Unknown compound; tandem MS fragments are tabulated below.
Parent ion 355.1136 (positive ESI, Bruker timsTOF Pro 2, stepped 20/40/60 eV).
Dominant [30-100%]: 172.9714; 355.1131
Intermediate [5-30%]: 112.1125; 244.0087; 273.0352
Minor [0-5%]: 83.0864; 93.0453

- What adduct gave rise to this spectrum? [M+H]+
- Neutral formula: C15H23BrN4O
- SMILES: Cn1cc(Br)c(CNC(=O)C2CN(C3CCCCC3)C2)n1
